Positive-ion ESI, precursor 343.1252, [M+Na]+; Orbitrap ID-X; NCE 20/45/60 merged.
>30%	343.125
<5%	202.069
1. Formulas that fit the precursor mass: C17H21FN2OS (+0.4 ppm), C11H21ClN6O3 (-1.2 ppm), C7H19F3N8OS (+1.6 ppm), C20H20N2S (+3.9 ppm); 22 CHNOPSFCl formulas within 5 ppm
2. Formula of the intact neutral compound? C17H21FN2OS
3. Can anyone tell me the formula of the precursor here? C17H21FN2NaOS+
4. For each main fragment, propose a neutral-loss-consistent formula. 202.069 C12H12NS+
5. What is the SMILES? N1(Cc2csc(CCc3ccccc3)n2)CC(F)CC1CO
6. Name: [(2S,4S)-4-fluoro-1-{[2-(2-phenylethyl)-1,3-thiazol-4-yl]methyl}pyrrolidin-2-yl]methanol
